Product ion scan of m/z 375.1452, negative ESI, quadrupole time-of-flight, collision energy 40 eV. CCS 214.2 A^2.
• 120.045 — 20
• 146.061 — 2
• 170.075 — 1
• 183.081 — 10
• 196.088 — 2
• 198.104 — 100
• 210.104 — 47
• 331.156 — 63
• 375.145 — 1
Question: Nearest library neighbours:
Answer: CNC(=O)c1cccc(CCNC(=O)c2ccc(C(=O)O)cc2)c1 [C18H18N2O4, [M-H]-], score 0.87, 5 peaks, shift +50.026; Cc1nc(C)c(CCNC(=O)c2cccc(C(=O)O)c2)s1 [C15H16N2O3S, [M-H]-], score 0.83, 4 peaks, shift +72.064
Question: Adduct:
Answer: [M-H]-
Question: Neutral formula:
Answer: C21H20N4O3
Question: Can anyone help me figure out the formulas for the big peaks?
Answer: 331.156 C20H19N4O-; 210.104 C13H12N3-; 198.104 C12H12N3-; 120.045 C7H6NO-
Question: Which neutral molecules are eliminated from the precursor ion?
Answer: CO2 (carbon dioxide) to 331.156
Question: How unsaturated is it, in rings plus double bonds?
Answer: 14
Question: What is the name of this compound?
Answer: 4-[4-(3-phenyl-1H-1,2,4-triazol-5-yl)piperidine-1-carbonyl]benzoic acid
Question: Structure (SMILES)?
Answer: O=C(O)c1ccc(C(=O)N2CCC(c3nc(-c4ccccc4)n[nH]3)CC2)cc1
